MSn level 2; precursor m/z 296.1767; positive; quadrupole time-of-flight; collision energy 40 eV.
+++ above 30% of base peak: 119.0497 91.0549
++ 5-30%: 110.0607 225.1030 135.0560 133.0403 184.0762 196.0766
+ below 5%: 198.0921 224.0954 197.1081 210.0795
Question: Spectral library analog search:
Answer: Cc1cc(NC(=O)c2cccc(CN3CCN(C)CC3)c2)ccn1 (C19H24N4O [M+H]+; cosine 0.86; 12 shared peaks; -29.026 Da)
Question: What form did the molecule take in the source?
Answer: [M+H]+
Question: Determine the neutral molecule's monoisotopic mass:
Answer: 295.1685
Question: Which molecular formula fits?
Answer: C18H21N3O
Question: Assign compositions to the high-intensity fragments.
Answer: 225.1030 C14H13N2O+, 119.0497 C8H7O+, 91.0549 C7H7+
Question: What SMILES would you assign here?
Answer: Cc1cc(NC(=O)c2cccc(CN3CCCC3)c2)ccn1
Question: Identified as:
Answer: N-(2-methylpyridin-4-yl)-3-[(pyrrolidin-1-yl)methyl]benzamide
